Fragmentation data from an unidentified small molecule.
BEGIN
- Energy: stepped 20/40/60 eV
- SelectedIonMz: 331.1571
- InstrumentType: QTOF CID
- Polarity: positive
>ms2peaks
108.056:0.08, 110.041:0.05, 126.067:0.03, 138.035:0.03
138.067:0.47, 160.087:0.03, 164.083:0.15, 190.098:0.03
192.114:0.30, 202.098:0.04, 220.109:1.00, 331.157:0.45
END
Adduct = [M+H]+
Formula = C17H19FN4O2
Smiles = COc1nccnc1N1CCC(C(=O)Nc2cccc(F)c2)CC1
